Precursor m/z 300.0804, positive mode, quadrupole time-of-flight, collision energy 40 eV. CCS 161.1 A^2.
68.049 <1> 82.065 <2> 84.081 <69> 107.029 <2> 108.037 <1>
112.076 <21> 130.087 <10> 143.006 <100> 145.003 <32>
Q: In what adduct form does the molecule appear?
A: [M+H]+
Q: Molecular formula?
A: C14H15ClFNO3
Q: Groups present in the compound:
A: carboxylic acid; amide; benzene ring; pyrrolidine; aryl fluoride; aryl chloride
Q: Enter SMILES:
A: CC1(C(=O)O)CCN(C(=O)Cc2c(F)cccc2Cl)C1
Q: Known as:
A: 1-[2-(2-chloro-6-fluorophenyl)acetyl]-3-methylpyrrolidine-3-carboxylic acid
